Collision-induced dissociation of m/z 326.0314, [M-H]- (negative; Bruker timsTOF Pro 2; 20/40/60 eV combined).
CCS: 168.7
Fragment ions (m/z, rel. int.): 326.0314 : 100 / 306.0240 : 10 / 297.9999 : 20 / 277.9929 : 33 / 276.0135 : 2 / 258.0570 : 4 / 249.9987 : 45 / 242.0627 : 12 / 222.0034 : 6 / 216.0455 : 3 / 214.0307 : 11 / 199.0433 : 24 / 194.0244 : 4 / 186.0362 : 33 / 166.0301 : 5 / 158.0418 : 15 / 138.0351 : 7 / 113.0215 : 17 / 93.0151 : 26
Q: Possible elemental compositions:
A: C14H11F2NO4S (+3.0 ppm), C7H6ClF4N9 (+4.9 ppm), C8H14ClN5O5S (-5.3 ppm); 84 CHNOPSFCl formulas within 10 ppm
Q: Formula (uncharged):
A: C14H11F2NO4S
Q: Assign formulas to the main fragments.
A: 306.0240 C14H9FNO4S-, 297.9999 C12H6F2NO4S-, 277.9929 C12H5FNO4S-, 113.0215 C6H3F2-, 93.0151 C6H2F-
Q: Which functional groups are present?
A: aniline nitrogen; sulfonamide; benzene ring; aryl fluoride
Q: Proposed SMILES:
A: O=S(=O)(Nc1ccc2c(c1)OCCO2)c1c(F)cccc1F
Q: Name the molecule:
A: N-(2,3-dihydro-1,4-benzodioxin-6-yl)-2,6-difluorobenzene-1-sulfonamide
